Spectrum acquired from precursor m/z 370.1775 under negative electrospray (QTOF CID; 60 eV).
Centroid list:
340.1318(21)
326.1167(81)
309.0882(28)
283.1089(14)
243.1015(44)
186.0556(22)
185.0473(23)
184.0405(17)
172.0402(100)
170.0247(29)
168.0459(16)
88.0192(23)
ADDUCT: [M-H]-
FORMULA: C20H25N3O4
SMILES: CCOc1cc2c(c3[nH]c(C(=O)N4CCC(C(N)=O)CC4)cc13)OC(C)C2
